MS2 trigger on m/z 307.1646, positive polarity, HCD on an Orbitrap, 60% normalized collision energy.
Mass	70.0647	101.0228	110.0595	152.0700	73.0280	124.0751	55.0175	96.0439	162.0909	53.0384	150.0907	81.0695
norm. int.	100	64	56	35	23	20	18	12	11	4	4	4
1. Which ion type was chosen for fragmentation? [M+H]+
2. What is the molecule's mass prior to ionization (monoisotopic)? 306.1580
3. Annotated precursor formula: C16H23N2O4+
4. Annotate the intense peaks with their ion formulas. 152.0700 C8H10NO2+, 124.0751 C7H10NO+, 110.0595 C6H8NO+, 101.0228 C4H5O3+, 96.0439 C5H6NO+, 73.0280 C3H5O2+, 70.0647 C4H8N+, 55.0175 C3H3O+
5. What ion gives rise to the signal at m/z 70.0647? C4H8N+
6. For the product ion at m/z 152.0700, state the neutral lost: C8H13NO2
7. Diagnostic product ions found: 70.0647 = pyrrolinium (proline/pyrrolidine immonium)
8. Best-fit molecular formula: C16H22N2O4
9. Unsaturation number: 7
10. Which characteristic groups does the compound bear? ester; amide; pyridine; pyrrolidine
11. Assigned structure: CCOC(=O)CCC(=O)N1CCC(Oc2ccc(C)cn2)C1
